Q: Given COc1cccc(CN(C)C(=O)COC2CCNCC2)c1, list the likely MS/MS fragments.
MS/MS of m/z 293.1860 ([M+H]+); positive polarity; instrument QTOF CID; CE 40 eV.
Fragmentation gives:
{"ions": {"84.081": 66, "91.055": 9, "121.065": 100, "210.113": 7}}
